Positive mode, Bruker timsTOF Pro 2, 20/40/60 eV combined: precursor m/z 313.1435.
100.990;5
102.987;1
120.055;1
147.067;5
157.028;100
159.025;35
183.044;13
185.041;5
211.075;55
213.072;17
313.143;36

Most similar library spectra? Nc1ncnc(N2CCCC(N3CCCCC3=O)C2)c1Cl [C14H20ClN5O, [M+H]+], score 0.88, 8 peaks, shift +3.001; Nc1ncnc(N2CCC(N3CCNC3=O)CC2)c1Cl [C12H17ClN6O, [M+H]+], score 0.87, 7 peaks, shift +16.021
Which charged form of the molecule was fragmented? [M+H]+
Formula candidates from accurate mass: C14H23F3O2S (-2.8 ppm), C14H21ClN4O2 (+2.9 ppm), C13H25ClO6 (+7.2 ppm), C17H19F3O2 (+8.0 ppm); 40 CHNOPSFCl formulas within 10 ppm
Formula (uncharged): C14H21ClN4O2
Peak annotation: 211.075 C9H12ClN4+; 183.044 C7H8ClN4+; 157.028 C5H6ClN4+
RDBE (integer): 6
2D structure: Nc1ncnc(N2CCC(OCC3CCCO3)CC2)c1Cl
